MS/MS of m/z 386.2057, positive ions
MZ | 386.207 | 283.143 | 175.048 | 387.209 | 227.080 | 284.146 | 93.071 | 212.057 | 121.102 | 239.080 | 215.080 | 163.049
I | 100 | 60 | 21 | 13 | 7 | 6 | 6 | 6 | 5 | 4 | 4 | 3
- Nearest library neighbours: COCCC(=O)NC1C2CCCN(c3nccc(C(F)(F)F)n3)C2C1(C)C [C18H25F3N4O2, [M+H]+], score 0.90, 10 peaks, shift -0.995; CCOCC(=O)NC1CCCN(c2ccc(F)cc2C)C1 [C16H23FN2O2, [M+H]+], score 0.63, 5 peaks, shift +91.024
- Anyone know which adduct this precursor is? [M+H]+
- Formula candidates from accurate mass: C19H26F3N3O2 (+1.8 ppm), C14H24F5N7 (-7.6 ppm), C24H26F3N (-8.6 ppm); 62 CHNOPSFCl formulas within 10 ppm
- Which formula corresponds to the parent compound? C19H26F3N3O2
- Precursor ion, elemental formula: C19H27F3N3O2+
- Annotate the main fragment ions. 283.143 C15H18F3N2+; 239.080 C12H10F3N2+; 227.080 C11H10F3N2+; 215.080 C10H10F3N2+; 175.048 C7H6F3N2+
- Groups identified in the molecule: amide; methoxy; pyridine; piperidine; trifluoromethyl
- In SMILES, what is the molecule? COCCC(=O)NC1C2CCCN(c3ccc(C(F)(F)F)cn3)C2C1(C)C
- MS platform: Bruker timsTOF Pro 2
- Energy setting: 20/40/60 eV combined
- CCS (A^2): 187.2
